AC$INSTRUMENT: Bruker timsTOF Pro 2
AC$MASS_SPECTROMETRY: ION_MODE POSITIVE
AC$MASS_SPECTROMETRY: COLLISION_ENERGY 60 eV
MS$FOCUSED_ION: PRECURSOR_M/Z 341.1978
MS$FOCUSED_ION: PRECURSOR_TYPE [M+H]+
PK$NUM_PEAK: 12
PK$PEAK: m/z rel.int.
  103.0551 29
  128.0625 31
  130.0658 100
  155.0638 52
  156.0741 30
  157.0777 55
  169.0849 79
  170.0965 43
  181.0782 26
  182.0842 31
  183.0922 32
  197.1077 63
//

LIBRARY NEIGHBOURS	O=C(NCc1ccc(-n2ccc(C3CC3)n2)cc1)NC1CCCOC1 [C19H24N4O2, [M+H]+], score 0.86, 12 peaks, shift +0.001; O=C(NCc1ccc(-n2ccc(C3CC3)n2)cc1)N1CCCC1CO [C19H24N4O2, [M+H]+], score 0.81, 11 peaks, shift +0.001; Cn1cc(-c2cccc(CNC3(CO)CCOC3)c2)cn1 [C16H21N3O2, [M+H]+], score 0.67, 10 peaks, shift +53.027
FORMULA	C19H24N4O2
SMILES	COCC1(NC(=O)NCc2ccc(-n3ccc(C4CC4)n3)cc2)CC1
